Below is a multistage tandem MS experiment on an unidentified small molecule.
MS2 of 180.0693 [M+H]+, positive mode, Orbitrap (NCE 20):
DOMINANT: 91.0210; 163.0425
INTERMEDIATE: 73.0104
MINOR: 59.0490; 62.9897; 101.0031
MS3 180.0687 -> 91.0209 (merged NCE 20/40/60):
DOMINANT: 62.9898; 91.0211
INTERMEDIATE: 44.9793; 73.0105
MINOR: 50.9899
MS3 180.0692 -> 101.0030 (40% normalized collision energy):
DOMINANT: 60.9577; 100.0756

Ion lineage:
C6H14NO3S+ -(C3H7NO2)-> C3H7OS+
What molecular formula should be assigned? C6H13NO3S
Enter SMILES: NC(CSCCCO)C(=O)O
What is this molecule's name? Fudosteine
